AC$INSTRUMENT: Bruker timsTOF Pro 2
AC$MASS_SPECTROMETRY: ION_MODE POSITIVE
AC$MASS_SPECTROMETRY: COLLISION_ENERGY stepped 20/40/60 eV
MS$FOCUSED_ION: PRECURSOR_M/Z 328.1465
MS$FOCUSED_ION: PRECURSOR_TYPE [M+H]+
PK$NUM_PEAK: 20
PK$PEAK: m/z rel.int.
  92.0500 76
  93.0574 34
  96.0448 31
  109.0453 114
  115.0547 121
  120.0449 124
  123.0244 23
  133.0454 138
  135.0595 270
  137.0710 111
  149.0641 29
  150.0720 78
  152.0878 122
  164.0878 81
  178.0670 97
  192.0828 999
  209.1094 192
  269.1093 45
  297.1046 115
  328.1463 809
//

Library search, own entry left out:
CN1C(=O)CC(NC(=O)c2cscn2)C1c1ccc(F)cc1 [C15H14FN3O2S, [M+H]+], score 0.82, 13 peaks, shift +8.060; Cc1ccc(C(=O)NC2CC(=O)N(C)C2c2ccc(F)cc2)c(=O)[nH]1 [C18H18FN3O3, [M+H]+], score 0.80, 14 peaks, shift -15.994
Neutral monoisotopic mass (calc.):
327.1383
Formula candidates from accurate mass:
C13H21F4N3S (0.0 ppm), C10H25N5O3S2 (-2.0 ppm), C18H18FN3O2 (+2.8 ppm), C11H15F2N9O (+7.5 ppm), C11H23F2N5S2 (+9.0 ppm); 42 CHNOPSFCl formulas within 10 ppm
Provide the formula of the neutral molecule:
C18H18FN3O2
Proposed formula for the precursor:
C18H19FN3O2+
Fingerprint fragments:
109.0453 = fluorobenzyl
Which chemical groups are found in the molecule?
amide, lactam, benzene ring, pyridine, aryl fluoride
Report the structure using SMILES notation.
CN1C(=O)CC(NC(=O)Cc2cccnc2)C1c1ccc(F)cc1
Annotated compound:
N-[2-(4-fluorophenyl)-1-methyl-5-oxopyrrolidin-3-yl]-2-(pyridin-3-yl)acetamide
